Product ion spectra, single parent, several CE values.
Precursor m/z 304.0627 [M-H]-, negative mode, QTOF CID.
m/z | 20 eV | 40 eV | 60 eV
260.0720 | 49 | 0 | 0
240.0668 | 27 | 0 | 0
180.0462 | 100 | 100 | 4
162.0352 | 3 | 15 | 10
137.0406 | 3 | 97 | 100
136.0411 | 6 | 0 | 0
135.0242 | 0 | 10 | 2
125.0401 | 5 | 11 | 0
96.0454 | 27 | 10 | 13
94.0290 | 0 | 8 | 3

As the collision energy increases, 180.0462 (C9H7FNO2-) gives way to 137.0406 (C8H6FO-) as the dominant ion.
1. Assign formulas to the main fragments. 260.0720 C14H11FNO3-; 240.0668 C14H10NO3-; 180.0462 C9H7FNO2-; 137.0406 C8H6FO-; 96.0454 C5H6NO-
2. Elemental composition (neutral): C15H12FNO5
3. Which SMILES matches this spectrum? O=C(O)c1ccc(CNC(=O)C2Cc3cccc(F)c3O2)o1
